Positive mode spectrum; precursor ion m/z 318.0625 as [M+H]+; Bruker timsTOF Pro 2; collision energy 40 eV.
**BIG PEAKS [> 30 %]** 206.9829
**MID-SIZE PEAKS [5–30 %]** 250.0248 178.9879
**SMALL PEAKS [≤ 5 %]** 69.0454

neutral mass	317.0543
precursor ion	C13H12ClF3N3O+
fragments	250.0248 C10H8ClF3NO+; 206.9829 C8H3ClF3O+; 178.9879 C7H3ClF3+
formula	C13H11ClF3N3O
rdbe	8
groups	amide; benzene ring; imidazole; trifluoromethyl; aryl chloride
smiles	O=C(NCCn1ccnc1)c1cc(Cl)cc(C(F)(F)F)c1
